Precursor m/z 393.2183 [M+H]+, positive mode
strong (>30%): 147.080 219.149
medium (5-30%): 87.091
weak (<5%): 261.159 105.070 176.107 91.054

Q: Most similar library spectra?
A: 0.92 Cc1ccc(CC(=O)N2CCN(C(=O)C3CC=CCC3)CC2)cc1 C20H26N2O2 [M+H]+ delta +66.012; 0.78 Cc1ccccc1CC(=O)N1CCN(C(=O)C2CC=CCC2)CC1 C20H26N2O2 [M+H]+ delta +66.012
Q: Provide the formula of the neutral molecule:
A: C24H28N2O3
Q: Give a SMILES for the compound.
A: COc1cccc2c1C(C(=O)N1CCN(C(=O)Cc3ccccc3C)CC1)CC2
Q: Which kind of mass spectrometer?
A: Orbitrap ID-X
Q: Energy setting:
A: 30% (normalized)
